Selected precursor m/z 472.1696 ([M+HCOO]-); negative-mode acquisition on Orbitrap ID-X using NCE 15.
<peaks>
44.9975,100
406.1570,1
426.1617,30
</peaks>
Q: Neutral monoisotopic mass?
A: 427.1707
Q: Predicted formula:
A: C23H23F2N3O3
Q: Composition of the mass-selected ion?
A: C24H24F2N3O5-
Q: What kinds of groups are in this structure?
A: amide; benzene ring; pyrrolidine; aryl fluoride
Q: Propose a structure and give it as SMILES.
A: CC(=O)Nc1ccc2c(c1)CN(C(=O)c1c(F)cccc1F)C(C(=O)N1CCCC1)C2
Q: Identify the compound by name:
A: N-[2-(2,6-DIFLUOROBENZOYL)-3-(PYRROLIDINE-1-CARBONYL)-1,2,3,4-TETRAHYDROISOQUINOLIN-7-YL]ACETAMIDE
